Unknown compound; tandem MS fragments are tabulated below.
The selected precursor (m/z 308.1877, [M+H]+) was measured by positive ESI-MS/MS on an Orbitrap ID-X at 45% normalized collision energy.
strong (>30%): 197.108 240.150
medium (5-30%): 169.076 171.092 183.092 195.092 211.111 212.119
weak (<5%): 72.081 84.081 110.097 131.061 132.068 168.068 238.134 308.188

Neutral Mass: 307.1797
Precursor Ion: C18H22N5+
Formula: C18H21N5
Rdbe: 11
Smiles: c1cnc2nc(C3CCN(CCn4cccn4)CC3)ccc2c1
